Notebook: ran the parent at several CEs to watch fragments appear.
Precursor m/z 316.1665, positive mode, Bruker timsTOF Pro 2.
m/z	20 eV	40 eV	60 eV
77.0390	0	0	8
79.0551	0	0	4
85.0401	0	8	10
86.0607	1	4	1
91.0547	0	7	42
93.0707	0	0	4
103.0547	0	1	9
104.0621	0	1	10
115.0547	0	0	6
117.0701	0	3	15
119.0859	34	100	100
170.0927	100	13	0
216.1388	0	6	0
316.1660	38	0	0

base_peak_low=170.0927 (C7H12N3O2+); base_peak_high=119.0859 (C9H11+)
{"adduct": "[M+H]+", "fragments": "170.0927 C7H12N3O2+, 119.0859 C9H11+, 117.0701 C9H9+, 104.0621 C8H8+, 91.0547 C7H7+", "formula": "C17H21N3O3", "smiles": "Cc1ccc(C)c(CC(=O)NC2COCC2Oc2cn[nH]c2)c1"}
